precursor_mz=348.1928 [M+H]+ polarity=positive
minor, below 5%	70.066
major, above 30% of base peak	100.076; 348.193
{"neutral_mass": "347.1845", "formula": "C18H25N3O4", "fragments": "100.076 C5H10NO+, 70.066 C4H8N+", "smiles": "c12cc(NC(=O)CN3CCOCC3)ccc1OCC(C)(C)C(=O)N2C", "instrument": "Bruker timsTOF Pro 2", "collision_energy": "20/40/60 eV combined", "ccs": "184.8"}
